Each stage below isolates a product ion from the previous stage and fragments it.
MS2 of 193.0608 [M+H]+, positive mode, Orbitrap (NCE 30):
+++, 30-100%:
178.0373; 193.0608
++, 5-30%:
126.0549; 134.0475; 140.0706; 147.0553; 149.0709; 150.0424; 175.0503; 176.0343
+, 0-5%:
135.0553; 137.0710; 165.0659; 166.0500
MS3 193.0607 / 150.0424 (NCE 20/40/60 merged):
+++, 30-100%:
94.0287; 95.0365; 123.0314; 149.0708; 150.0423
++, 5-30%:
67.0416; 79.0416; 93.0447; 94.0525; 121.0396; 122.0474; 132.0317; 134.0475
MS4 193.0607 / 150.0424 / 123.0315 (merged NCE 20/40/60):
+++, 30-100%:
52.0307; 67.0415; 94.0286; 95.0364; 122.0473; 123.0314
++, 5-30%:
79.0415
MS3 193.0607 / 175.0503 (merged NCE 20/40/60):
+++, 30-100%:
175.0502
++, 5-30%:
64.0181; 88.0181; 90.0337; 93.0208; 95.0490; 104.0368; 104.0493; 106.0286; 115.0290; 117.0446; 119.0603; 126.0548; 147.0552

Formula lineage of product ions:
C9H9N2O3+, minus C2H3O gives C7H6N2O2+, minus CHN gives C6H5NO2+
C9H9N2O3+, minus H2O gives C9H7N2O2+
FORMULA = C9H8N2O3
SMILES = COc1cccc2c(C(=O)O)cnn12
